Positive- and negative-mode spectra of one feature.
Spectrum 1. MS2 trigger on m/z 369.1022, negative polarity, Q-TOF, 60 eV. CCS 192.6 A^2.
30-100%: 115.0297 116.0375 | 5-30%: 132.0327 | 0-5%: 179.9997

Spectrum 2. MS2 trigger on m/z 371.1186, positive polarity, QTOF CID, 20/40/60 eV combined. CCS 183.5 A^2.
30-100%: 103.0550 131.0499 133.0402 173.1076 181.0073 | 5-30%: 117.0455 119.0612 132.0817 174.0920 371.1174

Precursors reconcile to 370.1095 from 369.1022 as [M-H]-; 370.1113 from 371.1186 as [M+H]+.
Best-fit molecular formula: C18H18N4O3S. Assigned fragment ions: from the [M+H]+ precursor, 181.0073 C7H5N2O2S+, 173.1076 C11H13N2+, 131.0499 C9H7O+, 117.0455 C7H5N2+, 103.0550 C8H7+. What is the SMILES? O=C1CC(c2ccccc2)N(S(=O)(=O)c2c[nH]c3ncccc23)CCN1.
